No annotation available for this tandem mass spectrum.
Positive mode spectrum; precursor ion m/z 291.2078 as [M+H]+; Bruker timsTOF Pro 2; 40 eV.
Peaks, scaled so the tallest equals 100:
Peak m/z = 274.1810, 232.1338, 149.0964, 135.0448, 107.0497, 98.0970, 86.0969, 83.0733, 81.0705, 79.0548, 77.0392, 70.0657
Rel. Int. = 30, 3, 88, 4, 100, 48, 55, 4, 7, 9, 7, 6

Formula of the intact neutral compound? C17H26N2O2. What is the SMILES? CC(C)Oc1cccc(CC(=O)NC2CCNC2(C)C)c1.
